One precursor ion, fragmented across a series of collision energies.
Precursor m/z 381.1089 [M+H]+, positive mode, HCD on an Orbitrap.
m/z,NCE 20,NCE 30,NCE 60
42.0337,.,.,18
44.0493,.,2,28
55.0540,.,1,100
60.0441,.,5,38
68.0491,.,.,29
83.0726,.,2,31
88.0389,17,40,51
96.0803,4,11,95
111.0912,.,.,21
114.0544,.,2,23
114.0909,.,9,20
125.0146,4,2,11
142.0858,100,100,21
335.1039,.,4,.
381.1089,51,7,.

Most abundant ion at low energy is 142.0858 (C7H12NO2+); at high energy it is 55.0540 (C4H7+).
FRAGMENTS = 142.0858 C7H12NO2+, 114.0909 C6H12NO+, 114.0544 C5H8NO2+, 111.0912 C6H11N2+, 96.0803 C6H10N+, 88.0389 C3H6NO2+, 83.0726 C5H9N+, 68.0491 C4H6N+
FORMULA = C15H19F3N2O4S
SMILES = Cc1cc(C(F)(F)F)ccc1S(=O)(=O)NC1CCN(CC(=O)O)CC1
